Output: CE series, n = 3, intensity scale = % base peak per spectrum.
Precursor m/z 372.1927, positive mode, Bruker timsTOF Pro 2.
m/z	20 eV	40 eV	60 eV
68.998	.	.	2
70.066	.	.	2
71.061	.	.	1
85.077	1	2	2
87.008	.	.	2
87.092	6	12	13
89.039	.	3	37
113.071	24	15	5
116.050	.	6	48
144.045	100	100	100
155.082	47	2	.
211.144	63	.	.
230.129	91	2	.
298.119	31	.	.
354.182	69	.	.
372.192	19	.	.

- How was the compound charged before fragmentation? [M+H]+
- Formula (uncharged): C20H25N3O4
- Structure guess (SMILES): C(=O)(C(C(=O)O)C(C)(C)C)N1CCN(C(=O)c2cc3ccccc3[nH]2)CC1
